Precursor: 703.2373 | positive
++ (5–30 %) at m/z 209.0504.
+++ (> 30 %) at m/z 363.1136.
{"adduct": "[2M+Na]+", "formula": "C16H18F2N2O4", "precursor_ion": "C32H36F4N4NaO8+", "instrument": "Bruker timsTOF Pro 2", "collision_energy": "stepped 20/40/60 eV", "ccs": "244.0"}
